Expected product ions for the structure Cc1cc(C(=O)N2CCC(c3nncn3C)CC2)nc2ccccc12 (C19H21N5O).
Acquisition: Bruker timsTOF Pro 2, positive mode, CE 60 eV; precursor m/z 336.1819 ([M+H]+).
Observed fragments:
89.039 4
115.055 69
116.050 22
140.050 24 C10H6N+
142.066 100 C10H8N+
